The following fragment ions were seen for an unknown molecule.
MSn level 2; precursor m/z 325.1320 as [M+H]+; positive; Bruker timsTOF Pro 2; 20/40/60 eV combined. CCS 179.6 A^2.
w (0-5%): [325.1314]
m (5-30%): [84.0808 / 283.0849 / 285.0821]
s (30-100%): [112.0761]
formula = C16H21ClN2O3
smiles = CC(C)Oc1c(Cl)cccc1NC(=O)C1CCCC(=O)N1C
